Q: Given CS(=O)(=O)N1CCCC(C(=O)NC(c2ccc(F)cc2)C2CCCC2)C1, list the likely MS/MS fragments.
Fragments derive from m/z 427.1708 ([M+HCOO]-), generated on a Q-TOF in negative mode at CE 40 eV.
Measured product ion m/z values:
234.117 [3%], 274.161 [15%] C17H21FNO-, 303.187 [100%] C18H24FN2O-, 381.164 [13%] C19H26FN2O3S-
CCS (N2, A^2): 199.9
